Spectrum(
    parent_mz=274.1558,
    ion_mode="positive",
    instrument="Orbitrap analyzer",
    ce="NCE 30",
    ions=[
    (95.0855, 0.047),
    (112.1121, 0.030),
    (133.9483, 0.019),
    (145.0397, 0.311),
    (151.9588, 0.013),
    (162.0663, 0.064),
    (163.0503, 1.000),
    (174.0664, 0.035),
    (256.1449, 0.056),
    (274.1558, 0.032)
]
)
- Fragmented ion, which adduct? [M+H]+
- Which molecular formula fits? C15H19N3O2
- Name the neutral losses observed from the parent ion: H2O (water) to 256.1449
- What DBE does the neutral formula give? 8
- SMILES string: O=C(NCC(O)C1CCCC1)c1cc2cccnc2[nH]1
